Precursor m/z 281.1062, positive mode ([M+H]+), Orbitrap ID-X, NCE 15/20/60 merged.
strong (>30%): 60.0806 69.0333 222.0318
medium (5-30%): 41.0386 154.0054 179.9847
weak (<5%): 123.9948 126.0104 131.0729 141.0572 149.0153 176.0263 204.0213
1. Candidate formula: C14H17ClN2O2
2. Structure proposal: CC(C)NC(=O)c1ccc(Cl)cc1NC(=O)C1CC1
3. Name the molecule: 4-chloro-2-cyclopropaneamido-N-(propan-2-yl)benzamide
